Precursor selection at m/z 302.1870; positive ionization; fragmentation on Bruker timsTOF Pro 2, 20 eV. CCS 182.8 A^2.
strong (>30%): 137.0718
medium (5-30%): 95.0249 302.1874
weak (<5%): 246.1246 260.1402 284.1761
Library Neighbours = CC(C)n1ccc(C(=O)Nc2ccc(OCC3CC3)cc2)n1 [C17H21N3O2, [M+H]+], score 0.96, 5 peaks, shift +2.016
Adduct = [M+H]+
Candidate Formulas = C9H25ClFN7O (+1.4 ppm), C17H23N3O2 (+2.3 ppm), C14H27N3O2S (-8.9 ppm); 15 CHNOPSFCl formulas within 10 ppm
Formula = C17H23N3O2
Fragments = 246.1246 C13H16N3O2+, 137.0718 C7H9N2O+, 95.0249 C4H3N2O+
Smiles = CCC(C)Oc1ccc(NC(=O)c2ccn(C(C)C)n2)cc1
